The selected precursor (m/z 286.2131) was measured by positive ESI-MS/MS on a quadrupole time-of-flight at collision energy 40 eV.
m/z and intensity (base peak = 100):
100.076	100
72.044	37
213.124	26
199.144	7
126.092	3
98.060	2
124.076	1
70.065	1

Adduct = [M+H]+
Neutral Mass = 285.2052
Neutral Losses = C4H11N (diethylamine) to 213.124, C4H9NO (morpholine) to 199.144
Diagnostic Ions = 100.076 = methylene-morpholinium
Formula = C14H27N3O3
Smiles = CCN(CC)C(=O)N1CCOC(CN2CCOCC2)C1
Name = N,N-diethyl-2-[(morpholin-4-yl)methyl]morpholine-4-carboxamide
